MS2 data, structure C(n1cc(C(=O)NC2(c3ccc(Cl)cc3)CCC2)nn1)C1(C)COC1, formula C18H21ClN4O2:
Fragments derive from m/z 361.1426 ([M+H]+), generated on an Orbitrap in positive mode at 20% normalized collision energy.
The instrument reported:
strong (>30%): 165.0467 197.1034
medium (5-30%): 137.0153
weak (<5%): 85.0647
